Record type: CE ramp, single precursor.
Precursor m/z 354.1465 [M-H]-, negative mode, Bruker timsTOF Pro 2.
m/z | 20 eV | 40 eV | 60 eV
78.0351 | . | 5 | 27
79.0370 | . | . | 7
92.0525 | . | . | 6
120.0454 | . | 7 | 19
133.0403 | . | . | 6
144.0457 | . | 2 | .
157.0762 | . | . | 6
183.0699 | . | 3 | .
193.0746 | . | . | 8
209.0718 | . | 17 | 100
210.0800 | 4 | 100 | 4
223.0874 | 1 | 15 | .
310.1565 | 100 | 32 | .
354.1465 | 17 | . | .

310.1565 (C18H20N3O2-) dominates at low energy and 209.0718 (C13H9N2O-) at high energy.
Major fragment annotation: 310.1565 C18H20N3O2-, 223.0874 C14H11N2O-, 210.0800 C13H10N2O-, 209.0718 C13H9N2O-, 78.0351 C5H4N-. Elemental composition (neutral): C19H21N3O4. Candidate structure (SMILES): O=C(NC(CN1CCOCC1)c1ccccc1)c1ccc(C(=O)O)nc1.
